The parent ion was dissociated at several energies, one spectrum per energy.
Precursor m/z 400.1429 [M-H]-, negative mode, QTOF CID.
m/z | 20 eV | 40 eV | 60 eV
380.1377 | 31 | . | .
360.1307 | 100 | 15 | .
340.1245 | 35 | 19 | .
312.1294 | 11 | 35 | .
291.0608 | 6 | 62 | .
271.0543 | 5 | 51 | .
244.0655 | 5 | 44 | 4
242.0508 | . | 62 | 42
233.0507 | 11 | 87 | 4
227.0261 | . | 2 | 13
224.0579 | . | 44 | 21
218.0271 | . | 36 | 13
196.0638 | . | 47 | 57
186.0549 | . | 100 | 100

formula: C17H22F3N5OS
smiles: CSc1nc2nc(C)c(CC(=O)N(CC(F)(F)F)C(C)C3CC3)c(C)n2n1
